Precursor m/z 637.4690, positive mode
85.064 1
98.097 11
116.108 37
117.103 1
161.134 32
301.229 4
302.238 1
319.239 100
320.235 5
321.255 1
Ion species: [2M+H]+
Identify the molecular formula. C19H30N2O2
MS2 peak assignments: 319.239 C19H31N2O2+; 161.134 C12H17+; 116.108 C6H14NO+
Which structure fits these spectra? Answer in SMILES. CCC(C)(C)c1ccc(CNC(=O)N(C)CC2CC(O)C2)cc1
Instrument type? Bruker timsTOF Pro 2
Energy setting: stepped 20/40/60 eV
Collision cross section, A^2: 268.2
